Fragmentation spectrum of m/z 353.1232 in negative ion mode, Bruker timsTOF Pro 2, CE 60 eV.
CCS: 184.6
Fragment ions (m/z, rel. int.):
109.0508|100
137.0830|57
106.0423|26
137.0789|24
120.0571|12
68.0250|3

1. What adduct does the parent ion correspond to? [M-H]-
2. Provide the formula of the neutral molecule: C16H17F3N4O2
3. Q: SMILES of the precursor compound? O=C(Cc1cccc(OCC(F)(F)F)c1)NC1(c2nnc[nH]2)CCC1
